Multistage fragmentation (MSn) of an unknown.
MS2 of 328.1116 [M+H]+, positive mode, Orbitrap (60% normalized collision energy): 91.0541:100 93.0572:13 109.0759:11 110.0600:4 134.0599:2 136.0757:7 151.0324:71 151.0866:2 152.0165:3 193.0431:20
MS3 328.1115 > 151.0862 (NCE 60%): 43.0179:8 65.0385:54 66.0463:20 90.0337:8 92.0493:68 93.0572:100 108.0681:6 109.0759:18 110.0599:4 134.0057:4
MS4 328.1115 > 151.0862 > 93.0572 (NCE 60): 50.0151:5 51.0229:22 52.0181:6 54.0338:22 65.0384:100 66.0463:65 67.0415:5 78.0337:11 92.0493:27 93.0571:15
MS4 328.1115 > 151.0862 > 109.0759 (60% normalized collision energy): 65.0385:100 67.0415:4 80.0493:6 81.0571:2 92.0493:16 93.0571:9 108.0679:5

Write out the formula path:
C17H18N3O2S+ -(C9H7NOS)-> C8H11N2O+ -(C2H4NO)-> C6H7N+
C17H18N3O2S+ -(C9H7NOS)-> C8H11N2O+ -(C2H2O)-> C6H9N2+
1. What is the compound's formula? C17H17N3O2S
2. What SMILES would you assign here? CC(=O)Nc1cccc(NC(=S)NC(=O)Cc2ccccc2)c1
